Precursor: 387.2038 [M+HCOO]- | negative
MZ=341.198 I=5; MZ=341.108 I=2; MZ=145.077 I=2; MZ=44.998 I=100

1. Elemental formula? C19H26N4O2
2. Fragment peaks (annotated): 341.198 C19H25N4O2-
3. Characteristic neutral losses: CH2O2 (formic acid from the adduct) to 341.198
4. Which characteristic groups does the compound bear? amide; benzene ring; piperidine; imidazole
5. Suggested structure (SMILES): O=C(C)NC(C)C(=O)N1CCC(n2c(CC)nc3ccccc32)CC1
6. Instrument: Orbitrap ID-X
7. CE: NCE 20%
